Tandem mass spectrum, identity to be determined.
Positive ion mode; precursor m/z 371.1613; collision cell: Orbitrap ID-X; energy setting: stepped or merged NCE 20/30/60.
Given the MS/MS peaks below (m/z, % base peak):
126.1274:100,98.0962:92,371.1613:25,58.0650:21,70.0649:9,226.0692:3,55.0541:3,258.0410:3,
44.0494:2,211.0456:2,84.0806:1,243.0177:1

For [M+H]+ the neutral molecule weighs 371.1613 - 1.0073 = 370.1540.
Accurate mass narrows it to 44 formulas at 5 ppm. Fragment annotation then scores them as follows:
C15H25F3N2O3S +0.6 ppm, 100%
C21H26N2S2 +0.8 ppm, 100%
C13H22N8O3S +1.3 ppm, 99%
Candidate C21H26N2S2 preferred (+0.8 ppm, RDBE 10); candidates such as C15H25F3N2O3S achieve the same coverage only with more heteroatom kinds.
The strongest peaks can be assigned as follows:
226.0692 C14H12NS+, loss of C7H15NS
126.1274 C8H16N+, loss of C13H11NS2
98.0962 C6H12N+, loss of C15H15NS2
70.0649 C4H8N+, loss of C17H19NS2
58.0650 C3H8N+, loss of C18H19NS2
Cleaved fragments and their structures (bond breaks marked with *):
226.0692 *CCN1c2ccccc2Sc2ccc(*)cc21
126.1274 *CCC1CCCCN1C
98.0962 *C1CCCCN1C
70.0649 *CCCN(*)C
Taken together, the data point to CSc1ccc2c(c1)N(CCC1CCCCN1C)c1ccccc1S2 (C21H26N2S2).
